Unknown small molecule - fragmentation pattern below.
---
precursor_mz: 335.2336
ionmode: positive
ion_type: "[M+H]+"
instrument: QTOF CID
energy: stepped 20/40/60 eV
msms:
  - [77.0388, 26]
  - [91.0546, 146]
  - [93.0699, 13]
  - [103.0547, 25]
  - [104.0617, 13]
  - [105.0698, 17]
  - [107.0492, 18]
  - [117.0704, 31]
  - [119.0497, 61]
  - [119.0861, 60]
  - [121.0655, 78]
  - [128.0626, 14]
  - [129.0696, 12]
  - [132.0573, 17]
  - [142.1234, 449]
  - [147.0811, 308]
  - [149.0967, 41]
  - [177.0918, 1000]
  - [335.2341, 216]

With [M+H]+ as the ion type, we get M = 335.2336 - 1.0073 = 334.2263.
My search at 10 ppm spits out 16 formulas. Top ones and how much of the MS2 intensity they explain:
C19H30N2O3 +2.0 ppm, 97%
C12H27FN8O2 +6.7 ppm, 23%
C14H28F2N6O -8.8 ppm, 23%
C24H30O -10.0 ppm, 35%
Under C19H30N2O3, m/z 177.0918 reads as C11H13O2+; under C24H30O it has no valid formula.
Note: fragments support C19H30N2O3 best. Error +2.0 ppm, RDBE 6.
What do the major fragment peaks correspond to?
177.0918 C11H13O2+, loss of C8H18N2O
147.0811 C10H11O+, loss of C9H20N2O2
142.1234 C8H16NO+, loss of C11H15NO2
121.0655 C8H9O+, loss of C11H22N2O2
91.0546 C7H7+, loss of C12H24N2O3; benzyl/tropylium
Substructures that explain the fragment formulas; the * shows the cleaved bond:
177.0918 *Cc1cc2c(cc1OC)CC(C)O2
147.0811 *Cc1cc2c(cc1*)CC(C)O2
142.1234 *CC1CCN(CCO)CC1
Matched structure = 2-[4-({[(5-methoxy-2-methyl-2,3-dihydro-1-benzofuran-6-yl)methyl]amino}methyl)piperidin-1-yl]ethan-1-ol, C19H30N2O3, COc1cc2c(cc1CNCC1CCN(CCO)CC1)OC(C)C2
